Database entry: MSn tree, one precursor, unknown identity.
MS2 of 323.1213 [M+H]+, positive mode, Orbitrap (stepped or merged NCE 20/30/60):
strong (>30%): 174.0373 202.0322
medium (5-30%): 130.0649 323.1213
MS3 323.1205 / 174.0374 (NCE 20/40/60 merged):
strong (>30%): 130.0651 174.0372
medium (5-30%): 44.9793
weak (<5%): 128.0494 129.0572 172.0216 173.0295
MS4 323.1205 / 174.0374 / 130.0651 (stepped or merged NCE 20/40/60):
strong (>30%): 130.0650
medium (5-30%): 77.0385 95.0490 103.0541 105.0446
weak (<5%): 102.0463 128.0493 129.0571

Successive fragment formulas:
C19H19N2OS+, minus C9H11NO gives C10H8NS+, minus CS gives C9H8N+
1. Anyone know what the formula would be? C19H18N2OS
2. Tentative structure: Cc1cccc(C)c1NC(=O)CSc1cccc2cccnc12
